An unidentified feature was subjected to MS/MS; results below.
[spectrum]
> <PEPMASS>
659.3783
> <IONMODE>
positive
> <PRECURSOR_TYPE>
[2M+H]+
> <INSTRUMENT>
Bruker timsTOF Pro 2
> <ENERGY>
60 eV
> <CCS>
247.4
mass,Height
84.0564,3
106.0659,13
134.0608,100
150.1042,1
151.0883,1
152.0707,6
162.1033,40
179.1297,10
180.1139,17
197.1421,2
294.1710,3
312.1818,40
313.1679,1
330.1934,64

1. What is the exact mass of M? 329.1852
2. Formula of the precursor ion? C34H47N10O4+
3. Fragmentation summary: 330.1934 C17H24N5O2+, 312.1818 C17H22N5O+, 180.1139 C9H14N3O+, 162.1033 C9H12N3+, 134.0608 C8H8NO+
4. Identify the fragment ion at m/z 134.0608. C8H8NO+
5. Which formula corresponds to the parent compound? C17H23N5O2
6. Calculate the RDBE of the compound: 9
7. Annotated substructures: amide; alcohol; pyridine
8. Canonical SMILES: Cc1ccc(C(=O)NCC2CC(c3nncn3C)CC2O)c(C)n1
